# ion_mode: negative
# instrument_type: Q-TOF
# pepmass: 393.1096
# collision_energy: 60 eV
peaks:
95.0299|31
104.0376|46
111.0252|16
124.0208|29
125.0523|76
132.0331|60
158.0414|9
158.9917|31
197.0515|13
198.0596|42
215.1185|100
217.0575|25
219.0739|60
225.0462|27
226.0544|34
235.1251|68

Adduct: [M-H]-
Neutral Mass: 394.1163
Formula: C19H20F2N2O3S
Fragments: 235.1251 C13H16FN2O-; 215.1185 C13H15N2O-; 158.9917 C6H4FO2S-; 158.0414 C10H5FN-; 132.0331 C7H4N2O-; 125.0523 C6H6FN2-; 95.0299 C6H4F-
Groups: amide, aniline nitrogen, sulfonamide, benzene ring, aryl fluoride
Smiles: O=C(Nc1cc(NS(=O)(=O)c2cccc(F)c2)ccc1F)C1CCCCC1
